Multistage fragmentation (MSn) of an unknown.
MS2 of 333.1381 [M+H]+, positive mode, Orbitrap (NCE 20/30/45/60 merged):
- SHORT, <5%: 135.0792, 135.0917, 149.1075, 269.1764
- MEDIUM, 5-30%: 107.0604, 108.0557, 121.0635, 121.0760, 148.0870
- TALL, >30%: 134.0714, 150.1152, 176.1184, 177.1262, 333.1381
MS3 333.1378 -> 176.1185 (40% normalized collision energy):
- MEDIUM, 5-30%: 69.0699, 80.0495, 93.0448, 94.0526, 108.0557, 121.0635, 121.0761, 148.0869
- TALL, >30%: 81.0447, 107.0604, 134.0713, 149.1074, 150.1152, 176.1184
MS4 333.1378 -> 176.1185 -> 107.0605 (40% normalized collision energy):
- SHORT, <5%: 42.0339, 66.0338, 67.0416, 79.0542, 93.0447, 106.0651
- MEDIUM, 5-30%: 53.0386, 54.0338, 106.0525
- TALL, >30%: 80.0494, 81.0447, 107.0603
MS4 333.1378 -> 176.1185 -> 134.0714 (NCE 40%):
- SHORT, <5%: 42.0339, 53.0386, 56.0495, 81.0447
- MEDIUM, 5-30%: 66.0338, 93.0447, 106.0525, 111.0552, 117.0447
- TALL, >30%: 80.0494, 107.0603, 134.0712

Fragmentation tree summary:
C16H21N4O2S+ -(C6H7NO2S)-> C10H14N3+ -(C4H7N)-> C6H7N2+
C16H21N4O2S+ -(C6H7NO2S)-> C10H14N3+ -(C3H6)-> C7H8N3+
{"formula": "C16H20N4O2S", "smiles": "Cc1ccc(S(=O)(=O)Nc2ccc(N3CCCCC3)nc2)cn1"}
